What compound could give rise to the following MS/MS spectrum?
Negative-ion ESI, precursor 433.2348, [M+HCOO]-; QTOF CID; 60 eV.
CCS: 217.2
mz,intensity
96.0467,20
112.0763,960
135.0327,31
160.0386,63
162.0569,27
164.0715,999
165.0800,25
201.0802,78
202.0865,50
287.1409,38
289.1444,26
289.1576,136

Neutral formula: C22H32N2O4
Structure, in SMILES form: C1CCC(O)(CC(=O)NC2CCN(C(=O)c3ccc(OCC)cc3)CC2)CC1
